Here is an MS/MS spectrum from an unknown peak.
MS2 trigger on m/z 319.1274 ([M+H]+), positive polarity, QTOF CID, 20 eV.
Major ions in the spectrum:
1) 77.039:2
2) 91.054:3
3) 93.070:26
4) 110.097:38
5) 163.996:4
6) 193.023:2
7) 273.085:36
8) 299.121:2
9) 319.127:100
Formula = C14H17F3N2O3
Smiles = CCOC1CC2(CCN(C(=O)c3conc3C(F)(F)F)C2)C1
